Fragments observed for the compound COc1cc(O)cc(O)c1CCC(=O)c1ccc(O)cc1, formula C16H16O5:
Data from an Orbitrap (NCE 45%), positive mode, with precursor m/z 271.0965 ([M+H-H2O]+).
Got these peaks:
Major, over 30%	107.049 [C7H7O+], 119.049 [C8H7O+], 131.049 [C9H7O+], 153.054 [C8H9O3+]
Moderate, 5 to 30%	91.054 [C7H7+]
